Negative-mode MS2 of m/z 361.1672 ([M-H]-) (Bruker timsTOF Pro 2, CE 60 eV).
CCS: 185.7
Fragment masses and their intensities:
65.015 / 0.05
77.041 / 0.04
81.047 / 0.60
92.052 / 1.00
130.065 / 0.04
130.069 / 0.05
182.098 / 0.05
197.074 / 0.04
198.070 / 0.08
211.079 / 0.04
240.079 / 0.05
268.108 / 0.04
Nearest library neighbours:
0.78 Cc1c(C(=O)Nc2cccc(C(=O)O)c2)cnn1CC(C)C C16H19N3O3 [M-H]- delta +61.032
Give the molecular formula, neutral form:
C21H22N4O2
What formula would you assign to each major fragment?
240.079 C13H10N3O2-; 92.052 C6H6N-; 81.047 C4H5N2-
Structural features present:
amide; benzene ring; imidazole
Best-matching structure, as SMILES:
CCNC(=O)c1cccc(CNC(=O)c2cnc(C)n2-c2ccccc2)c1
What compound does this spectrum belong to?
N-{[3-(ethylcarbamoyl)phenyl]methyl}-2-methyl-1-phenyl-1H-imidazole-5-carboxamide
